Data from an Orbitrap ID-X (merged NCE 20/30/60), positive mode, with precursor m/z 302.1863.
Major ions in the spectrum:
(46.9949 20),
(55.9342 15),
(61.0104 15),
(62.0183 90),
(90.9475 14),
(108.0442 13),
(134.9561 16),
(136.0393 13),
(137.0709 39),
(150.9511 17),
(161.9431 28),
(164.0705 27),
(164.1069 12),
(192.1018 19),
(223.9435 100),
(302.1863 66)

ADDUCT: [M+H]+
FORMULA: C17H23N3O2
SMILES: CCOc1ccc(N(CC)C(=O)c2c(C)nn(C)c2C)cc1
